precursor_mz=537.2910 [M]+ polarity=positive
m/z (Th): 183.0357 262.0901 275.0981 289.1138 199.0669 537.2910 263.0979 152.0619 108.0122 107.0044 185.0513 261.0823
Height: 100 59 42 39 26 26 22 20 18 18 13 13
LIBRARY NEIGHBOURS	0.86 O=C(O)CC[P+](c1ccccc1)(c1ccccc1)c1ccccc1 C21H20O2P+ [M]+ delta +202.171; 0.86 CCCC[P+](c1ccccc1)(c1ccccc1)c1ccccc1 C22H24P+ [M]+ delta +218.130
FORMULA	C36H42O2P+
SMILES	CC1=C(C)C(=O)C(CCCCCCCCCC[P+](c2ccccc2)(c2ccccc2)c2ccccc2)=CC1=O
NAME	SKQ-1 ion
INSTRUMENT	Orbitrap ID-X, MSn scans merged into one pseudo-MS2
COLLISION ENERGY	merged NCE 20/40/60
